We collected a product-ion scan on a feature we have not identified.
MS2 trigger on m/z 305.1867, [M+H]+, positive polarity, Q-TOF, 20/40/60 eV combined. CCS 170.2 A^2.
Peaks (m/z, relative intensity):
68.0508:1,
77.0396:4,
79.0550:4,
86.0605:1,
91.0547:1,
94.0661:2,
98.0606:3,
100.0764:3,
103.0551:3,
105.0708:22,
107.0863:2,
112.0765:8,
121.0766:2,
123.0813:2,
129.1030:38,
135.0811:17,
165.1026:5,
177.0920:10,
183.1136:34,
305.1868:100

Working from [M+H]+: M = 305.1867 - 1.0073 = 304.1794 Da.
Mass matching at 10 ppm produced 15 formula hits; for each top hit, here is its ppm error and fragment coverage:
C10H24N8OS +0.1 ppm, 98%
C17H24N2O3 +2.4 ppm, 100%
C11H25N6O2P +5.8 ppm, 92%
C10H21FN8O2 +7.5 ppm, 98%
C12H22F2N6O -9.5 ppm, 92%
Final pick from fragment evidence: C17H24N2O3, at +2.4 ppm, RDBE 7.
Explaining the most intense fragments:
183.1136 C9H15N2O2+, loss of C8H10O
177.0920 C11H13O2+, loss of C6H12N2O
165.1026 C9H13N2O+, loss of C8H12O2
135.0811 C9H11O+, loss of C8H14N2O2
129.1030 C6H13N2O+, loss of C11H12O2
112.0765 C6H10NO+, loss of C11H15NO2
105.0708 C8H9+, loss of C9H16N2O3
79.0550 C6H7+, loss of C11H18N2O3
77.0396 C6H5+, loss of C11H20N2O3; phenyl
Possible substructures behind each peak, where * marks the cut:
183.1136 *CCC(=O)N1CCOC2CNCC21
177.0920 *C(=O)CCOc1cccc(C)c1C
135.0811 *COc1cccc(C)c1C
129.1030 *N1CCOC2CNCC21
The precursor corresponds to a C17H24N2O3 species with structure Cc1cccc(OCCC(=O)N2CCOC3CNCC32)c1C.
Be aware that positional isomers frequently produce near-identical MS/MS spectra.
